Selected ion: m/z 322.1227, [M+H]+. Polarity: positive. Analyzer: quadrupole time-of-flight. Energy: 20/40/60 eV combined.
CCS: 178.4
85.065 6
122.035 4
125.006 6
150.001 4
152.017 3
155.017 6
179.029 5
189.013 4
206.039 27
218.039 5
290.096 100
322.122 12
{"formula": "C15H19N3O3S", "neutral_losses": "CH4O (methanol) to 290.096", "smiles": "COCc1ccsc1C(=O)Nc1cnn(CC2CCCO2)c1"}
